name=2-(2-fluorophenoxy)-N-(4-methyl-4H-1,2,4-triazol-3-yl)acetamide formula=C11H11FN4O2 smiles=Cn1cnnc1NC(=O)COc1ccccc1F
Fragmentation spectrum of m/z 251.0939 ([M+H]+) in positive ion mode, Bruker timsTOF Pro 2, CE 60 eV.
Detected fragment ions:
69.0087 5
69.0465 3
70.0401 8
73.0077 3
74.0156 28
75.0235 63
77.0388 41
82.0404 21
83.0248 10
95.0300 100
96.0381 4
97.0510 79
98.0595 23
99.0671 17
111.0674 63
125.0467 72
Collision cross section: 151.3
